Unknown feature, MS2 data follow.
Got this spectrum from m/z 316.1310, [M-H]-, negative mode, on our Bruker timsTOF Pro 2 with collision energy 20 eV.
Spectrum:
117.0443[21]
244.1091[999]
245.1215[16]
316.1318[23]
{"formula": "C16H19N3O4", "smiles": "O=C(O)CCN(CC1CCCO1)C(=O)c1ccc2[nH]ncc2c1"}
